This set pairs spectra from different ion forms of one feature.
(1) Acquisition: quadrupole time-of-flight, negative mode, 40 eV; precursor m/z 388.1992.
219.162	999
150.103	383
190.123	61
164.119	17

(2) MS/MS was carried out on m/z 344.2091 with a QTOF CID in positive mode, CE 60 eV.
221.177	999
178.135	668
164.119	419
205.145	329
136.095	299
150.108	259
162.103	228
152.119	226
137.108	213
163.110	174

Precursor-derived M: 343.2010 from 388.1992 as [M+HCOO]-, 343.2018 from 344.2091 as [M+H]+.
- Based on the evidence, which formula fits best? C18H25N5O2
- Fragment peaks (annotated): from the [M+HCOO]- precursor, 219.162 C12H19N4-, 150.103 C8H12N3-
- Putative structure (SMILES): c1(CNC(=O)N2CCN(c3cc(C)nc(C(C)C)n3)CC2)ccoc1
